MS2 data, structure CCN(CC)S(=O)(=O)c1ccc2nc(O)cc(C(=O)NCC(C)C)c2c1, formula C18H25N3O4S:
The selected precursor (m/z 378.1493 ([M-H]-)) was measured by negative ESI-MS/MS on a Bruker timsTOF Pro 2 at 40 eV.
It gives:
> 30 %: 242.106 [C14H14N2O2-]
5–30 %: 143.037 / 378.149 [C18H24N3O4S-] / 279.083
≤ 5 %: 144.046 [C9H6NO-] / 199.051 [C11H7N2O2-]
CCS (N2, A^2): 201.7
